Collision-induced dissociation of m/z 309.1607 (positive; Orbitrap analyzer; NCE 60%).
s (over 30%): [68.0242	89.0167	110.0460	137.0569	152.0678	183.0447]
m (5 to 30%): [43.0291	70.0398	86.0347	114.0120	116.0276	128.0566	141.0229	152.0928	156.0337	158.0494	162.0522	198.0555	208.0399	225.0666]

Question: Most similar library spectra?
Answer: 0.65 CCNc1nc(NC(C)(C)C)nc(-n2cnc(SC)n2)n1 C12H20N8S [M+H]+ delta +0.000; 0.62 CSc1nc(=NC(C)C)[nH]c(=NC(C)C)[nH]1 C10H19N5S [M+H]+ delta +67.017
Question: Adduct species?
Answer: [M+H]+
Question: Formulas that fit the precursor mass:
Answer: C14H23F3N2S (+0.1 ppm), C16H21FN2O3 (-0.6 ppm), C12H20N8S (+0.8 ppm), C17H25O3P (-2.3 ppm), C19H20N2O2 (+3.1 ppm); 13 CHNOPSFCl formulas within 5 ppm
Question: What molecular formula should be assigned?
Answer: C12H20N8S
Question: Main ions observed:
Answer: 208.0399 C6H6N7S+; 116.0276 C3H6N3S+; 68.0242 C2H2N3+
Question: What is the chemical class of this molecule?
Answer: Aminotriazines
Question: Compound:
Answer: 6-[3-(METHYLSULFANYL)-1H-1,2,4-TRIAZOL-1-YL]-N2,N4-BIS(PROPAN-2-YL)-1,3,5-TRIAZINE-2,4-DIAMINE
Question: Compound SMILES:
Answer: CSc1ncn(-c2nc(NC(C)C)nc(NC(C)C)n2)n1
